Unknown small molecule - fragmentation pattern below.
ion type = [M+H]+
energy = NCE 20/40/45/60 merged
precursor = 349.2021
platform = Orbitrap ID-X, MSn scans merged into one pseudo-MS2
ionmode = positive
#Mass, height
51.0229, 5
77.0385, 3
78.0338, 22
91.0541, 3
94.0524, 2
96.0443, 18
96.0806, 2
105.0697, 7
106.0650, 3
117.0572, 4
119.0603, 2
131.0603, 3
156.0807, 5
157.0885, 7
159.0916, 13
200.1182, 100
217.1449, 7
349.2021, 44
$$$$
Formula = C21H24N4O
Smiles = Cc1nn(-c2ccccn2)c(C)c1CCNC(=O)CCc1ccccc1
